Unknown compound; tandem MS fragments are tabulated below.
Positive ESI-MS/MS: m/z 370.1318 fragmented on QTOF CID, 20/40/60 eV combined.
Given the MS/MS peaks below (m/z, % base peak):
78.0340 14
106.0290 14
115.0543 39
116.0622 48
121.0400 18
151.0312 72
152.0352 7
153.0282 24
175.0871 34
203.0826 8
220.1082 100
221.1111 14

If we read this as [M+H]+, the neutral should be 370.1318 - 1.0073 = 369.1245 Da.
Candidates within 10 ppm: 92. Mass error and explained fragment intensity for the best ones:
C20H20ClN3O2 +0.3 ppm, 100%
C19H20N3O3P +0.8 ppm, 100%
C15H17F2N5O4 -0.9 ppm, 100%
Fragment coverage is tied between C20H20ClN3O2 and C19H20N3O3P; the assignment is C20H20ClN3O2 (+0.3 ppm, RDBE 12).
MS2 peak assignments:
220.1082 C11H14N3O2+, loss of C9H7Cl
175.0871 C10H11N2O+, loss of C10H10ClNO
151.0312 C9H8Cl+, loss of C11H13N3O2
121.0400 C6H5N2O+, loss of C14H16ClNO
116.0622 C9H8+, loss of C11H13ClN3O2
115.0543 C9H7+, loss of C11H14ClN3O2
78.0340 C5H4N+, loss of C15H17ClN2O2
Annotation: O=C(NC1CCc2c(Cl)cccc21)c1cccc(C(=O)N2CCCC2)n1, C20H20ClN3O2
